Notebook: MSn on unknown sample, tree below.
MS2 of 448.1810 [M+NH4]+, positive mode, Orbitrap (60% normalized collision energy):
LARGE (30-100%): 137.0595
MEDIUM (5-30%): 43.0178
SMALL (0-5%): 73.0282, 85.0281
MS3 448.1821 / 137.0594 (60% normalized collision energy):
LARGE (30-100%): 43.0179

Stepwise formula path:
C19H30NO11+, minus C11H21NO9 gives C8H9O2+
Question: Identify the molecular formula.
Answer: C19H26O11
Question: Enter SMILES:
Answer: C1(COC2OCC(O)C(O)C2O)OC(Oc2ccc(C(C)=O)cc2)C(O)C(O)C1O
Question: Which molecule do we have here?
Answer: Bungeiside C
Question: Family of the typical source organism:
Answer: Asteraceae
